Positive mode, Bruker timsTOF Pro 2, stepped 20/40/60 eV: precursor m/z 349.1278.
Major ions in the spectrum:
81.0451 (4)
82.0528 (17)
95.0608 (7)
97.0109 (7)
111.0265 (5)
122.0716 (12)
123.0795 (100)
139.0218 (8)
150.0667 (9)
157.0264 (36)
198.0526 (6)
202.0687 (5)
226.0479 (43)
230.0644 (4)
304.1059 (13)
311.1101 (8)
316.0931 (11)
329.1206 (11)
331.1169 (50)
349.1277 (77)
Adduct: [M+H]+
Formula: C17H15F3N4O
Smiles: C(=O)(NCc1ccnc(C)n1)c1cc2cc(C(F)(F)F)ccc2n1C
